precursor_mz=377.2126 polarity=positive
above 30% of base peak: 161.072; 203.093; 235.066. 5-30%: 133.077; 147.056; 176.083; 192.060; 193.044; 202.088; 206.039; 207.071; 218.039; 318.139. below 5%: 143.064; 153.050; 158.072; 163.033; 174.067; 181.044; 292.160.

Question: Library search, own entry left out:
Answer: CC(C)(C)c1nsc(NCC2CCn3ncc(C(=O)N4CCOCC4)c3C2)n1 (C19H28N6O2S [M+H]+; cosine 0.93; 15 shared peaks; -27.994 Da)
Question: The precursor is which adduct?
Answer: [M+H]+
Question: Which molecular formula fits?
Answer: C18H28N6OS
Question: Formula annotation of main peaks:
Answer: 318.139 C15H20N5OS+, 176.083 C9H10N3O+, 161.072 C9H9N2O+, 147.056 C8H7N2O+, 133.077 C8H9N2+
Question: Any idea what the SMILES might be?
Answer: C(Nc1nc(C(C)(C)C)ns1)C1CCn2ncc(C(=O)NC(C)C)c2C1
Question: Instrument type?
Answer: Bruker timsTOF Pro 2
Question: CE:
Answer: 40 eV
Question: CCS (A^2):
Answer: 191.7
